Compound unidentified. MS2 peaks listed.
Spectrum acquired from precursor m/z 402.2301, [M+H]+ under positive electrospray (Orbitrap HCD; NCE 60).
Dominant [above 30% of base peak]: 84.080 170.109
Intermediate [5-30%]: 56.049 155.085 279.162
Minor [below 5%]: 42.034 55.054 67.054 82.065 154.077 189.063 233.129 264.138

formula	C21H28FN5O2
smiles	c1c(NC(=O)N2CCCC(N(C)c3ncnc(C(C)C)c3F)C2)cccc1OC
